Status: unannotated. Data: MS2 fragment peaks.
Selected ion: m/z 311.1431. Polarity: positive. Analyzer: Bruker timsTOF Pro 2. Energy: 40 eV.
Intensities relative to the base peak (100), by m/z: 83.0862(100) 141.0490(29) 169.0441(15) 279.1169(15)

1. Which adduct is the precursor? [M+H]+
2. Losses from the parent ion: CH4O (methanol) to 279.1169
3. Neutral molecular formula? C15H22N2O3S
4. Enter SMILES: COC(=O)c1nc(NC(=O)C2(C)CCCC2)sc1C(C)C
5. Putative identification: methyl 2-(1-methylcyclopentaneamido)-5-(propan-2-yl)-1,3-thiazole-4-carboxylate
